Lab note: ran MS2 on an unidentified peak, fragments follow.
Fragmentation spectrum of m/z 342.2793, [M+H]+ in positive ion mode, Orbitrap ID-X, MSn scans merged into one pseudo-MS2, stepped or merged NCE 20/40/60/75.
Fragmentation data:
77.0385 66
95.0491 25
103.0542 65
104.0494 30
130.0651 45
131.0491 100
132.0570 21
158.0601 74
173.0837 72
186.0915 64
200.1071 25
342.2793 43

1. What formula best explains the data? C23H35NO
2. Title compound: Dihydroevocarpine
3. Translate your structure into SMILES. CCCCCCCCCCCCCc1cc(=O)c2ccccc2n1C
4. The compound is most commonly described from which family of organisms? Rutaceae
